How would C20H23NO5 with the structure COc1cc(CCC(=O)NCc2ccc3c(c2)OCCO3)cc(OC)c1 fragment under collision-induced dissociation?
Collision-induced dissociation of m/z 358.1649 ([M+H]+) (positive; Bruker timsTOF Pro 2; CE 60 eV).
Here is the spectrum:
{"mz": [77.0394, 91.0552, 93.0704, 103.0548, 105.0338, 107.0501, 121.0654, 123.0447, 131.0502, 149.0602, 151.0753, 165.0915], "intensity": [53, 30, 19, 26, 39, 9, 17, 10, 7, 100, 19, 6]}
